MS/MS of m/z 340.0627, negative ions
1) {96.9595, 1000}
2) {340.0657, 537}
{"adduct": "[M+Cl]-", "formula": "C15H16ClN3O2", "instrument": "Orbitrap ID-X", "collision_energy": "NCE 15%"}
